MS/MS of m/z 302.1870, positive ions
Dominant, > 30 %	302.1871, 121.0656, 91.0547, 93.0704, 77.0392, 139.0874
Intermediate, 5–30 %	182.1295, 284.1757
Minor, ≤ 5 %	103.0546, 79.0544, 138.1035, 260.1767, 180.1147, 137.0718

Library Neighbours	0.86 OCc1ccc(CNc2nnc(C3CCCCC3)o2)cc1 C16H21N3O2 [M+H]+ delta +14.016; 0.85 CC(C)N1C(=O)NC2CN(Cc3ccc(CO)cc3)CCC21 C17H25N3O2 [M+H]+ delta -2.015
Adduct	[M+H]+
Formula	C17H23N3O2
Neutral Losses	H2O (water) to 284.1757
Smiles	Cc1nnc(C2CCCN(Cc3ccc(CO)cc3)C2C)o1
Instrument	Bruker timsTOF Pro 2
Collision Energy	stepped 20/40/60 eV
Ccs	177.6
